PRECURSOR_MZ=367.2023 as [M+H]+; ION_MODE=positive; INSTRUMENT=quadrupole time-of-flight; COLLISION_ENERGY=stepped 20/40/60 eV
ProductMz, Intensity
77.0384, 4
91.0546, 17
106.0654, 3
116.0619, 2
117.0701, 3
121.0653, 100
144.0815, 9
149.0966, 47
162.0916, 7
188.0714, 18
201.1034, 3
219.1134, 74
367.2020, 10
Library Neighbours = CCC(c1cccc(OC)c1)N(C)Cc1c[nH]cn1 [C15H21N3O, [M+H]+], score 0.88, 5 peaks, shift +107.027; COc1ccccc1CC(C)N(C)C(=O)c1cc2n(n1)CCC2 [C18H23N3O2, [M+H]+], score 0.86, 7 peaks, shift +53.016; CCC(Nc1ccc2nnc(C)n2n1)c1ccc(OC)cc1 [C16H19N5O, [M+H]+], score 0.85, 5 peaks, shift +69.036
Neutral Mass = 366.1943
Formula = C22H26N2O3
Fragments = 219.1134 C12H15N2O2+; 188.0714 C11H10NO2+; 149.0966 C10H13O+; 121.0653 C8H9O+; 91.0546 C7H7+
Diagnostic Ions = 91.0546 = benzyl/tropylium; 77.0384 = phenyl
Smiles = CCC(c1cccc(OC)c1)N(C)C(=O)c1ccc2c(c1)CCCC(=O)N2
Name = N-[1-(3-methoxyphenyl)propyl]-N-methyl-2-oxo-2,3,4,5-tetrahydro-1H-1-benzazepine-7-carboxamide
